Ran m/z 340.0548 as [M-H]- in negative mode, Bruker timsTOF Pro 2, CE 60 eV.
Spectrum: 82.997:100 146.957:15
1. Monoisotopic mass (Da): 341.0616
2. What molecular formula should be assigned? C12H15N5O3S2
3. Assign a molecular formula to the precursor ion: C12H14N5O3S2-
4. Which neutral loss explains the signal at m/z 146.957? C8H11N5O
5. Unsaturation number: 8
6. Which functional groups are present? amide, sulfonamide, pyrrolidine, thiophene
7. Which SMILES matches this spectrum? O=C(NCc1c[nH]nn1)c1sccc1S(=O)(=O)N1CCCC1
8. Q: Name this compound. 3-(pyrrolidine-1-sulfonyl)-N-[(1H-1,2,3-triazol-4-yl)methyl]thiophene-2-carboxamide
